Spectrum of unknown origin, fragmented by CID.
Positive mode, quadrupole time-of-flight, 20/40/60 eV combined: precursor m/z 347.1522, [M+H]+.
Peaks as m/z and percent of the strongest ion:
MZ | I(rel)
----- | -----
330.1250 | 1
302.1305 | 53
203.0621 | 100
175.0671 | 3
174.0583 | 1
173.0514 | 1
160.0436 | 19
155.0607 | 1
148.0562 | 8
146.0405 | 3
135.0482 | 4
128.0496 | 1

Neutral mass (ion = [M+H]+): 347.1522 - 1.0073 = 346.1449 Da.
Of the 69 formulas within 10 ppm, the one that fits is C17H19FN4O3 (+2.3 ppm, RDBE 10).
Annotated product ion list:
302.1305 C16H17FN3O2+, loss of formamide (or NH3 + CO) (CH3NO)
203.0621 C11H8FN2O+, loss of C6H12N2O2
160.0436 C9H5FN2+, loss of C8H15N2O3
146.0405 C9H5FN+, loss of C8H15N3O3
Interpreted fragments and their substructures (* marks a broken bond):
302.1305 *C1CC(OC)CN1C(=O)c1ccn(-c2ccc(F)cc2C)n1
203.0621 *C(=O)c1ccn(-c2ccc(F)cc2C)n1
160.0436 *c1ccn(-c2ccc(F)cc2*)n1
Match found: C17H19FN4O3 / COC1CC(C(N)=O)N(C(=O)c2ccn(-c3ccc(F)cc3C)n2)C1
